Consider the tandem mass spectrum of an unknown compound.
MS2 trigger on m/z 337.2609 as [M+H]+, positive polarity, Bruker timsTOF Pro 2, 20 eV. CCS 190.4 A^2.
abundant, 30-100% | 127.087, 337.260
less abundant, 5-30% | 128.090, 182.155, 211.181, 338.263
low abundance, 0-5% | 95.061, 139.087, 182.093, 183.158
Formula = C18H32N4O2
Smiles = c1(CNC(=O)N2CCC(C)(C)CC(C)(C)C2)cnn(CCOC)c1
